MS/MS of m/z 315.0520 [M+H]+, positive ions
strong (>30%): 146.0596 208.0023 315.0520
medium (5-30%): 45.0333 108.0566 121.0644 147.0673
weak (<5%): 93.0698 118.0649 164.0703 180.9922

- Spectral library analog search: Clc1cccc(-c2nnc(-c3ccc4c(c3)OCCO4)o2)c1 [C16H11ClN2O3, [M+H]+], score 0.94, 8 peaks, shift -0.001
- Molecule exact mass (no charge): 314.0449
- What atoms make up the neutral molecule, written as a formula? C12H9F3N4OS
- Major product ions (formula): 121.0644 C8H9O+
- Sum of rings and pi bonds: 9
- Molecule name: 6-[(3-methylphenoxy)methyl]-3-(trifluoromethyl)-[1,2,4]triazolo[3,4-b][1,3,4]thiadiazole
- Structure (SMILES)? Cc1cccc(OCc2nn3c(C(F)(F)F)nnc3s2)c1
- Instrument: Orbitrap ID-X
- Energy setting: 20% (normalized)
